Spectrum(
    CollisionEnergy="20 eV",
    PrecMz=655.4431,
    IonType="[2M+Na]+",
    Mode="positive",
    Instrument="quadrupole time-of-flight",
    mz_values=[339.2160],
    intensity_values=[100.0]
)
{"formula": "C18H28N4O"}
